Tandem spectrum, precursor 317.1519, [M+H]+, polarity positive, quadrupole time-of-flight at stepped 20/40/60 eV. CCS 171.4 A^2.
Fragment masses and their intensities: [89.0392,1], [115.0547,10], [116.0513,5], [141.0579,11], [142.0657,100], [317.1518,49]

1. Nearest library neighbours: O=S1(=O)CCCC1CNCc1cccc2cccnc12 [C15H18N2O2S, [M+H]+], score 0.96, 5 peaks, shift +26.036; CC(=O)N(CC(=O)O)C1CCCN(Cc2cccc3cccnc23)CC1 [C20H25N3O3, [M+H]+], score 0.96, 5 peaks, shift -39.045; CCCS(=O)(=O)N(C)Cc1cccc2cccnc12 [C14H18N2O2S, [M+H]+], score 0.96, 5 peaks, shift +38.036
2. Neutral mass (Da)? 316.1436
3. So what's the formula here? C18H16N6
4. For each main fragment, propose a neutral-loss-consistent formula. 142.0657 C10H8N+, 141.0579 C10H7N+
5. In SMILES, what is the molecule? C1CC1n1cnc2c(NCc3cccc4cccnc34)ncnc21
